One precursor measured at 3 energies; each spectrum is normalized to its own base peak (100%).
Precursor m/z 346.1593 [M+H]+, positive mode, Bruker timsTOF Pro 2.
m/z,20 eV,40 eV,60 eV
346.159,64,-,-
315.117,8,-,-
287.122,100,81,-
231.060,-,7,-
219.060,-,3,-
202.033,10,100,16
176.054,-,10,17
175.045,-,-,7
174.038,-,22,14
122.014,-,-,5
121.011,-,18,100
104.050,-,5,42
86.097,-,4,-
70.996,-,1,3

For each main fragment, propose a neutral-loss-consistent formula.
287.122 C16H19N2OS+, 202.033 C11H8NOS+, 176.054 C10H10NS+, 174.038 C10H8NS+, 104.050 C7H6N+
Formula:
C18H23N3O2S
Deduced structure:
Cc1nc(-c2ccccc2)sc1C(=O)NC(CC(C)C)C(=O)NC
Identify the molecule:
N,4-dimethyl-2-[(4-methyl-2-phenyl-1,3-thiazol-5-yl)formamido]pentanamide
